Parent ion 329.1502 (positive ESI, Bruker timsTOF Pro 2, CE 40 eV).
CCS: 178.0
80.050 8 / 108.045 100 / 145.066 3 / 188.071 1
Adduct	[M+H]+
Neutral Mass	328.1423
Candidate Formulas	C18H20N2O4 (+1.9 ppm), C13H29ClN2OS2 (+5.9 ppm), C11H17FN8O3 (+6.6 ppm); 50 CHNOPSFCl formulas within 10 ppm
Formula	C18H20N2O4
Fragments	108.045 C6H6NO+; 80.050 C5H6N+
Smiles	c1cc(C(=O)N2CC(C(=O)OC)C(c3ccc(O)cc3)C2)n(C)c1
